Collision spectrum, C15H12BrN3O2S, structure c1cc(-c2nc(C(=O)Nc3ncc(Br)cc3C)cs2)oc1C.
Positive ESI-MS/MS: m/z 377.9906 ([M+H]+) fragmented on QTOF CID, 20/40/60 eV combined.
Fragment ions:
192.0121 (100), 377.9907 (73), 120.0451 (66), 164.0170 (14), 169.9605 (13), 359.9806 (13), 210.0228 (7), 91.0424 (4)
